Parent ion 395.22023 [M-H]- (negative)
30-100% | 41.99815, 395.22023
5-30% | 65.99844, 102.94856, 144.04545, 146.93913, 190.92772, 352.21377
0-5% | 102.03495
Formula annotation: C21H28N6O2
Key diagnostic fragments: 41.99815 = cyanate
IHD? 11
Give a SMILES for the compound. NC(=O)c1cc(C2CCCN(C(=O)c3ccc(N4CCCCCC4)nc3)C2)[nH]n1
Instrument: Orbitrap ID-X, MSn scans merged into one pseudo-MS2
Energy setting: merged NCE 20/40/45/60
